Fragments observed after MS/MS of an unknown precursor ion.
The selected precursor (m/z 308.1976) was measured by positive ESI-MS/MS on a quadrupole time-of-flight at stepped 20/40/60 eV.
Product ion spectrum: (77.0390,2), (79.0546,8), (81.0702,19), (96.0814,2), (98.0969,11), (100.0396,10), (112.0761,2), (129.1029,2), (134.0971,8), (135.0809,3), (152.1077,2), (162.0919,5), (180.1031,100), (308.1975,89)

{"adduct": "[M+H]+", "formula": "C16H25N3O3", "smiles": "CC1CN(C(=O)CCc2ncc(C(C)(C)C)o2)CC1C(N)=O"}
